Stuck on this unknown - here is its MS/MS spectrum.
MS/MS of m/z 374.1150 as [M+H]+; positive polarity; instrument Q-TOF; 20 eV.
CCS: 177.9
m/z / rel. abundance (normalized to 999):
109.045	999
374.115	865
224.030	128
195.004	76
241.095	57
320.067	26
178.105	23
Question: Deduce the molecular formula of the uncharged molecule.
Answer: C16H18F3N3O2S
Question: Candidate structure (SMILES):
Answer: N(Cc1ccc(F)cc1)(CC1CC1)S(=O)(=O)c1cnn(CC(F)F)c1
Question: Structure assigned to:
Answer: N-(cyclopropylmethyl)-1-(2,2-difluoroethyl)-N-[(4-fluorophenyl)methyl]-1H-pyrazole-4-sulfonamide
